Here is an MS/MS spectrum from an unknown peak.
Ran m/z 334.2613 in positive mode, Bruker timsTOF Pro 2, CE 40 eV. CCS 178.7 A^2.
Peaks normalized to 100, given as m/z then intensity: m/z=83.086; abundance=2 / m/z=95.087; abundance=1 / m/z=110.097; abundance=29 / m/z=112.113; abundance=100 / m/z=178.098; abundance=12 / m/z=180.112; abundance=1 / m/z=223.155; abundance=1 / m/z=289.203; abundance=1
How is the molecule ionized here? [M+H]+
What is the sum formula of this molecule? C18H31N5O
Enter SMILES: CC1CC(CN2CCC(c3nc(C(=O)N(C)C)c[nH]3)CC2)CCN1
